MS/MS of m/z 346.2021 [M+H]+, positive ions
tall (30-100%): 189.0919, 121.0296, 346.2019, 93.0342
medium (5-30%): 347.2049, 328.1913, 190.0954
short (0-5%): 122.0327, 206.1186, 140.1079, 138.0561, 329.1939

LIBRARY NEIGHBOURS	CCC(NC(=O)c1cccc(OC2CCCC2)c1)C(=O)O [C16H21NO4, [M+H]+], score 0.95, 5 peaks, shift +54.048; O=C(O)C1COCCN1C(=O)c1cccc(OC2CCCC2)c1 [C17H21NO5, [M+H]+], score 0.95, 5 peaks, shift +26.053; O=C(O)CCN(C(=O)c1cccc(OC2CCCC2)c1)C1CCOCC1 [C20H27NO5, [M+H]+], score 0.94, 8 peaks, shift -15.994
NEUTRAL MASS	345.1940
FORMULA	C20H27NO4
PRECURSOR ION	C20H28NO4+
FRAGMENTS	328.1913 C20H26NO3+; 206.1186 C12H16NO2+; 189.0919 C12H13O2+; 140.1079 C8H14NO+; 121.0296 C7H5O2+; 93.0342 C6H5O+
SMILES	C1CCC(Oc2cccc(C(=O)NC3CC(O)C34CCOCC4)c2)C1
INSTRUMENT	Bruker timsTOF Pro 2
COLLISION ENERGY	20/40/60 eV combined
CCS	190.8
